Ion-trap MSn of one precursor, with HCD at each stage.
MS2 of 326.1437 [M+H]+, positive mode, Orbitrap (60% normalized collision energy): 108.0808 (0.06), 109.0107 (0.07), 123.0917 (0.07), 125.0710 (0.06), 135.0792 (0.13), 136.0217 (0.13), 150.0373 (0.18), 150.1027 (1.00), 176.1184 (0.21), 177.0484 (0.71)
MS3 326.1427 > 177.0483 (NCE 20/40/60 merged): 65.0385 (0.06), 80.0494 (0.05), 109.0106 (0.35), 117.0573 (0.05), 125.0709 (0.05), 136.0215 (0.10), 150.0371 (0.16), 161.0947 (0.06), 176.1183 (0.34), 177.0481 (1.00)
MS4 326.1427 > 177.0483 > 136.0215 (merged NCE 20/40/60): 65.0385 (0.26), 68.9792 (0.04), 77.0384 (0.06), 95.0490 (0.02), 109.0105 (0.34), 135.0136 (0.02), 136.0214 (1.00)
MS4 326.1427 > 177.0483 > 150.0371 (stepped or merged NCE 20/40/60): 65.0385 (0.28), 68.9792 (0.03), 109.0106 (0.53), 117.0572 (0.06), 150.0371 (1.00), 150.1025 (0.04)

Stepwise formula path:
C17H20N5S+ -(C8H11N3)-> C9H9N2S+ -(C2H3N)-> C7H6NS+
C17H20N5S+ -(C8H11N3)-> C9H9N2S+ -(CHN)-> C8H8NS+
Formula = C17H19N5S
Smiles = CCc1cnc(N2CCN(c3nc4ccccc4s3)CC2)nc1
